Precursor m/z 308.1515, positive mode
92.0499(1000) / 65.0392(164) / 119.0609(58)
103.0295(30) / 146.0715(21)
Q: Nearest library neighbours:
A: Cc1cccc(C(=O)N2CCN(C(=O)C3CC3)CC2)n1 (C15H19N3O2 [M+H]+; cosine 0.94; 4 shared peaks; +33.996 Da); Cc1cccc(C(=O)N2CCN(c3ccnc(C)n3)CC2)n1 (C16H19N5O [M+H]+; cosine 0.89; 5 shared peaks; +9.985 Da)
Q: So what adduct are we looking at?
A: [M+H]+
Q: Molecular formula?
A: C17H17N5O
Q: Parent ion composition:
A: C17H18N5O+
Q: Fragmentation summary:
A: 119.0609 C7H7N2+; 92.0499 C6H6N+
Q: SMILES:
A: Cc1cccc(C(=O)N2CCN(c3cc(C#N)ccn3)CC2)n1
Q: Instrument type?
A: Bruker timsTOF Pro 2
Q: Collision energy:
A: 60 eV
Q: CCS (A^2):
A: 174.9
